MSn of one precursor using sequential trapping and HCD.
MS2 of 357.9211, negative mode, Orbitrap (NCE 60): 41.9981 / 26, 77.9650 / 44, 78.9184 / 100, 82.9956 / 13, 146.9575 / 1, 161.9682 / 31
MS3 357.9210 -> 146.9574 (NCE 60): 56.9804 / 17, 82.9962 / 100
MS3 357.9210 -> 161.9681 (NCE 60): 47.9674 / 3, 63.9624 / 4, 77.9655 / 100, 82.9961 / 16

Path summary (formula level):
C12H9BrNO3S2- -(C8H6BrNO)-> C4H3O2S2-
C12H9BrNO3S2- -(C8H5BrO)-> C4H4NO2S2-
adduct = [M-H]-
formula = C12H10BrNO3S2
smiles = O=C(Cc1ccc(Br)cc1)NS(=O)(=O)c1cccs1
